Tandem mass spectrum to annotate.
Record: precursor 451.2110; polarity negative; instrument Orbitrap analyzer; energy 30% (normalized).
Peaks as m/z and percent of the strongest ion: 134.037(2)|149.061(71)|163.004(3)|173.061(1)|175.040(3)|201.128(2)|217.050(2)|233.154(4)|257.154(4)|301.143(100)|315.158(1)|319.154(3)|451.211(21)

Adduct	[M-H]-
Formula	C27H32O6
Np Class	Shikimates and Phenylpropanoids / Flavonoids
Smiles	C=C(C)C(CC=C(C)C)Cc1c(O)cc(OC)c2c1OC(c1ccc(O)cc1OC)CC2=O
Name	(2S)-2'-methoxykurarinone
Reported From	Sophora flavescens, Megaselia flavescens
